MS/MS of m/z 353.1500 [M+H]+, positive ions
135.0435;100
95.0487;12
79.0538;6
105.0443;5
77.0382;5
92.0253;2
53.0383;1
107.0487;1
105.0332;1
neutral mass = 352.1423
formula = C20H20N2O4
diagnostic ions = 135.0435 = methylenedioxybenzyl or methoxybenzoyl, 77.0382 = phenyl
groups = ester; amide; methoxy; benzene ring; indole
smiles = COC(=O)C(Cc1c[nH]c2ccccc12)NC(=O)c1ccccc1OC
instrument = Orbitrap ID-X
collision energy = 60% (normalized)
